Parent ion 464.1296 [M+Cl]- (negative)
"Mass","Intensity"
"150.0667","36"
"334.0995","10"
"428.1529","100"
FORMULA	C24H20FN5O2
FRAGMENTS	428.1529 C24H19FN5O2-, 334.0995 C19H13FN3O2-, 150.0667 C7H8N3O-
GROUPS	amide; benzene ring; pyridine; pyrazole; aryl fluoride
SMILES	O=C(Cc1cn(-c2ccccc2)nc1-c1ccc(F)cc1)NCC(=O)Nc1cccnc1
INSTRUMENT	Orbitrap ID-X
COLLISION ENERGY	NCE 20%
